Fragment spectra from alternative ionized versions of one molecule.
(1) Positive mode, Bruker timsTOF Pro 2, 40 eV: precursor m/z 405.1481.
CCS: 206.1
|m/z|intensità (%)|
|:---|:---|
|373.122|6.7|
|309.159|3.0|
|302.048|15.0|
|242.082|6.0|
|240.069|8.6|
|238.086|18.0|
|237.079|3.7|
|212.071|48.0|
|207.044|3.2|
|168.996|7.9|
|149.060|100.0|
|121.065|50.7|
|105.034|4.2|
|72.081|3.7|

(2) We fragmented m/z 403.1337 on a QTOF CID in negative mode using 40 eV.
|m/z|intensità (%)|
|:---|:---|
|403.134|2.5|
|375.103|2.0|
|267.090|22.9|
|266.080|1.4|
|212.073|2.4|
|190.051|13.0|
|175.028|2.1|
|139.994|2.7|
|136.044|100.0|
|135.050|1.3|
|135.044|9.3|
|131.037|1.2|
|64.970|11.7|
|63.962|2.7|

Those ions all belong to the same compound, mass 404.1408 from 405.1481 as [M+H]+; 404.1410 from 403.1337 as [M-H]-.
What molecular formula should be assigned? C20H24N2O5S. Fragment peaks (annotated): from the [M-H]- precursor, 190.051 C10H8NO3-; 136.044 C4H10NO2S-; 135.044 C8H7O2-; 64.970 HO2S-. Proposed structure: CCN(CC)S(=O)(=O)c1cccc(C(=O)NCc2ccc(C(=O)OC)cc2)c1.
